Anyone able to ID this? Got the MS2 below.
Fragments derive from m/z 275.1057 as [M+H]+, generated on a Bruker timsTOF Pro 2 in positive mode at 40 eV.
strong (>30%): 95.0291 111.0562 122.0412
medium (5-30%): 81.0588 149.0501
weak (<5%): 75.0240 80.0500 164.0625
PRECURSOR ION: C12H12FN6O+
FRAGMENTS: 111.0562 C5H7N2O+; 95.0291 C6H4F+
FORMULA: C12H11FN6O
RDBE: 10
GROUPS: benzene ring; aryl fluoride
SMILES: CCc1nc(Cn2nnc(-c3cccc(F)c3)n2)no1
